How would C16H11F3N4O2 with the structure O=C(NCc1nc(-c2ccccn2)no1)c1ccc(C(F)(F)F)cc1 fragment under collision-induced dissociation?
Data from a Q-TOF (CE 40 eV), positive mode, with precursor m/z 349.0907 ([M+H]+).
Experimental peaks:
173.022 100
145.026 27
120.056 7
78.034 4
105.045 3
